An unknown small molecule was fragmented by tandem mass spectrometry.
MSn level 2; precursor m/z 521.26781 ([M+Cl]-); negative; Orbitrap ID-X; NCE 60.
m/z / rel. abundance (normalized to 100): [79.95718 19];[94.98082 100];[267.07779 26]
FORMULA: C29H42O6
RDBE: 9
CLASS: Pregnane steroids
SMILES: CC12CCC(=O)C=C1CCC1C2C(O)CC2(C)C1CCC2(O)C(=O)COC(=O)CCC1CCCC1
NAME: Hydrocortisone cypionate
